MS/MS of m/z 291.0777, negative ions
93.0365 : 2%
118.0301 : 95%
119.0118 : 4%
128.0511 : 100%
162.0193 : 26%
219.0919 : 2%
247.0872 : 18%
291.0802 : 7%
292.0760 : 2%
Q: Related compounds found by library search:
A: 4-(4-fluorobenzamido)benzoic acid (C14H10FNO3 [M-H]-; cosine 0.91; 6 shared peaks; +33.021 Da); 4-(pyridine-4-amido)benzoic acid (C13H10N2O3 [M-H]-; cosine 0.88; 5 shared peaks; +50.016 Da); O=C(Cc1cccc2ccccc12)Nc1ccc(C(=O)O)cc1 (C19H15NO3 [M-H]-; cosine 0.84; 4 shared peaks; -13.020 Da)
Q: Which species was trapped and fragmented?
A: [M-H]-
Q: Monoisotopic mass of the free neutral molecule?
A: 292.0848
Q: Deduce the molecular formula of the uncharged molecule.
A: C17H12N2O3
Q: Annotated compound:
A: 4-(quinoline-6-amido)benzoic acid
Q: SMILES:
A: O=C(O)c1ccc(NC(=O)c2ccc3ncccc3c2)cc1
Q: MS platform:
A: Bruker timsTOF Pro 2
Q: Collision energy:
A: 40 eV
Q: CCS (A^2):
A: 168.9
